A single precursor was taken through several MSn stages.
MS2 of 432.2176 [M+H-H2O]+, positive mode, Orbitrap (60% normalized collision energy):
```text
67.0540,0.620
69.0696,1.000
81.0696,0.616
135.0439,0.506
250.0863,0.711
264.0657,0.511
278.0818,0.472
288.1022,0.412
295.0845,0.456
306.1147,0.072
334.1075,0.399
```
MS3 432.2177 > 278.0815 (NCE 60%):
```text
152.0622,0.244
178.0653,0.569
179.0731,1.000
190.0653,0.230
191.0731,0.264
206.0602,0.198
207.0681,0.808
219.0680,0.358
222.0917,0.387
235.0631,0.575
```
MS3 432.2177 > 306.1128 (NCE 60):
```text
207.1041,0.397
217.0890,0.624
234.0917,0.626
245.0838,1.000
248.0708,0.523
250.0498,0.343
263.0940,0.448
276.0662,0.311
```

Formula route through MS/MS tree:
C27H30NO4+ -(C10H18O)-> C17H12NO3+
C27H30NO4+ -(C8H14O)-> C19H16NO3+
Formula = C27H31NO5
Smiles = c12c(ccc3c1OC(C)(CCC=C(C)C)C=C3)NC(=O)C(OC)C2(O)c1ccc(OC)cc1
